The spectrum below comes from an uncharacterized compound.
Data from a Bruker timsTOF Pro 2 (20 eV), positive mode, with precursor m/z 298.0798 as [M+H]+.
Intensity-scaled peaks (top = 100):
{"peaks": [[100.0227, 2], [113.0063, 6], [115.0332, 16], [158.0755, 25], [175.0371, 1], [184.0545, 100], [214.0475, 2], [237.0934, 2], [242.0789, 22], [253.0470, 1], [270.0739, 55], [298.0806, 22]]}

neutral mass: 297.0718
fragments: 184.0545 C7H10N3OS+, 158.0755 C6H12N3S+, 115.0332 C4H7N2S+
formula: C11H15N5OS2
groups: amide
smiles: CC(C)Cc1nnc(NC(=O)c2snnc2CC)s1
